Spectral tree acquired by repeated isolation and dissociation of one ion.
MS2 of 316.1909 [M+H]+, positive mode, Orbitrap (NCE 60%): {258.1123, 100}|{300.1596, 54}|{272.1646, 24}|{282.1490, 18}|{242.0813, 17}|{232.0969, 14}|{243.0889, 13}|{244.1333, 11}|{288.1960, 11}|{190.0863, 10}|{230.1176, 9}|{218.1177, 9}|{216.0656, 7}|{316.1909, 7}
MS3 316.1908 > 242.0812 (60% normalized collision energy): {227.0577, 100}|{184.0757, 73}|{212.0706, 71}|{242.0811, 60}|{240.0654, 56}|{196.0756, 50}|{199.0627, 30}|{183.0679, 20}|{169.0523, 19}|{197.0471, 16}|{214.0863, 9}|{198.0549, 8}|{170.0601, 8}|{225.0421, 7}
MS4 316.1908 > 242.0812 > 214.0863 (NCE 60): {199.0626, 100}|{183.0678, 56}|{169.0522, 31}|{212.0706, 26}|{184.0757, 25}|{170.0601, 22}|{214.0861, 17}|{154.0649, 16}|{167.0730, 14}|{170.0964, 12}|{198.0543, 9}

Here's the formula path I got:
C19H26NO3+ -(C5H14)-> C14H12NO3+ -(CO)-> C13H12NO2+
{"formula": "C19H25NO3", "smiles": "COc1cc2c(cc1OC)C1=CC(=O)C(CC(C)C)CN1CC2"}
